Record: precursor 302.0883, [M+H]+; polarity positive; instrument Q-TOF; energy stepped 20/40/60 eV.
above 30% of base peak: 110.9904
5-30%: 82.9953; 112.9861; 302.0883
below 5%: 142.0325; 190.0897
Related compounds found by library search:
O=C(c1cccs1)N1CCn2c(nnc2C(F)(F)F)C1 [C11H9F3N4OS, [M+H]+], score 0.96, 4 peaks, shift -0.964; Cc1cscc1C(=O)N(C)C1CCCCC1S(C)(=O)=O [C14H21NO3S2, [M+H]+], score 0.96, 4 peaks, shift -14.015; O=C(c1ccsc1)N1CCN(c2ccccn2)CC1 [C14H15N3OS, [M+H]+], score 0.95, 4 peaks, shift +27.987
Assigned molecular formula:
C13H19NO3S2
Can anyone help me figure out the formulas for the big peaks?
110.9904 C5H3OS+; 82.9953 C4H3S+
Any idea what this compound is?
N-(2-methanesulfonylcyclohexyl)-N-methylthiophene-3-carboxamide
Assigned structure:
CN(C(=O)c1ccsc1)C1CCCCC1S(C)(=O)=O
